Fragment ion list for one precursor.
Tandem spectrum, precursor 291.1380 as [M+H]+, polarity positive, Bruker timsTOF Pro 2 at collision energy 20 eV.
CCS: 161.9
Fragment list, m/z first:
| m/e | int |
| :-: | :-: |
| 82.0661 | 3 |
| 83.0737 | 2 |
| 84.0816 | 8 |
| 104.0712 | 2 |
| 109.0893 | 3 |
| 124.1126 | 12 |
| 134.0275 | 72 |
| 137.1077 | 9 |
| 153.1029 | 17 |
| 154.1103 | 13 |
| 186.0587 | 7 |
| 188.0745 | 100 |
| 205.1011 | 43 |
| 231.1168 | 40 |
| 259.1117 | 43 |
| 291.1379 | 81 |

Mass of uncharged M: 290.1300
Identify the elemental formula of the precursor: C12H23N2O4S+
Product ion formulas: 259.1117 C11H19N2O3S+, 231.1168 C10H19N2O2S+, 205.1011 C8H17N2O2S+, 188.0745 C8H14NO2S+, 134.0275 C4H8NO2S+
Assignment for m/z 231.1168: C10H19N2O2S+
What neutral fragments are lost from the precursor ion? CH4O (methanol) to 259.1117
What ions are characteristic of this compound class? 84.0816 = tetrahydropyridinium (piperidine type)
Neutral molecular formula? C12H22N2O4S
Rings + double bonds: 3
Moieties: amide; methoxy; sulfonamide; piperidine
Elucidated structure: COC(C)C(=O)NC1CCN(S(=O)(=O)C2CC2)CC1
